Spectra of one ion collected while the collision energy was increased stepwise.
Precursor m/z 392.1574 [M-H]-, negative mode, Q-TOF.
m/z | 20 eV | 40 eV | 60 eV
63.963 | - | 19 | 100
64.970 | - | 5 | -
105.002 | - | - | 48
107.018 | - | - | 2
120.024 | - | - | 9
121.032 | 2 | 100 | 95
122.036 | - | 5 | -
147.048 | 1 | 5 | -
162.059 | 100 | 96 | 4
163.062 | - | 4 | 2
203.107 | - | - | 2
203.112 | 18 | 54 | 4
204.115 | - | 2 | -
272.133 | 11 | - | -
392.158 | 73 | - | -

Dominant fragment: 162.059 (C6H12NO2S-) at low energy, 63.963 (O2S-) at high energy.
1. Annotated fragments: 272.133 C13H22NO3S-, 203.112 C10H19O2S-, 162.059 C6H12NO2S-, 121.032 C4H9O2S-, 105.002 C3H5O2S-, 63.963 O2S-
2. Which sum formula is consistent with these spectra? C17H31NO5S2
3. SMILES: CC(C)C(C(=O)N1CCC(C)S(=O)(=O)CC1)S(=O)(=O)C1CCCCC1
